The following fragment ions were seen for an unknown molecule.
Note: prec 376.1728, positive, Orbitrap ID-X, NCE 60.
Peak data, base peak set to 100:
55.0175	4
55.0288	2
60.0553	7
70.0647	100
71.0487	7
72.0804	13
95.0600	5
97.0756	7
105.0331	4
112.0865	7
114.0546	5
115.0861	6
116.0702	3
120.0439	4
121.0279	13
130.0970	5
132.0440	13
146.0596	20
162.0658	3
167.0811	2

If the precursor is [M+H]+, then M = 376.1728 - 1.0073 = 375.1655 Da.
Tolerance 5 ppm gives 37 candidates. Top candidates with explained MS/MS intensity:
C16H21N7O4 +0.1 ppm, 100%
C14H23F2N7OS +0.6 ppm, 90%
C13H22FN7O5 -3.0 ppm, 100%
C14H26N5O5P -4.4 ppm, 100%
C16H24ClF2N5O +4.7 ppm, 95%
Tie-break: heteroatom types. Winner C16H21N7O4 (+0.1 ppm, RDBE 10); runner-up C13H22FN7O5 needs more element kinds.
Fragment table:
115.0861 C5H11N2O+, loss of C11H11N5O3
112.0865 C5H10N3+, loss of C11H12N4O4
97.0756 C5H9N2+, loss of C11H13N5O4
72.0804 C4H10N+, loss of C12H12N6O4
71.0487 C4H7O+, loss of C12H15N7O3
70.0647 C4H8N+, loss of C12H14N6O4
60.0553 CH6N3+, loss of C15H16N4O4
Structural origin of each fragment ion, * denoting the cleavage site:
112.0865 *C(*)CCCN=C(N)N
60.0553 *N=C(N)N
Candidate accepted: NC(N)=NCCCC(NC(=O)CCn1nnc2ccccc2c1=O)C(=O)O, C16H21N7O4.
